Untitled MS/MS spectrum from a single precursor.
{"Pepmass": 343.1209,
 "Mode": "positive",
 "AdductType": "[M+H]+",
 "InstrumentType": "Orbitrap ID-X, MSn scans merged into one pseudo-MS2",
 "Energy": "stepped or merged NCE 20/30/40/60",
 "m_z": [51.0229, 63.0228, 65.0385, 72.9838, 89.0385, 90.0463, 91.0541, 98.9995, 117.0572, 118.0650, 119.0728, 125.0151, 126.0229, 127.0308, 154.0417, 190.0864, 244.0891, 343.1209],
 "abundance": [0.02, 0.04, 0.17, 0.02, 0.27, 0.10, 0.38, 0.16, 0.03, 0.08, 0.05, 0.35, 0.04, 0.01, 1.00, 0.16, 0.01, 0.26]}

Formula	C19H19ClN2O2
Smiles	Cc1c(Cl)cccc1N1CC(C(=O)NCc2ccccc2)CC1=O
Name	N-benzyl-1-(3-chloro-2-methylphenyl)-5-oxopyrrolidine-3-carboxamide
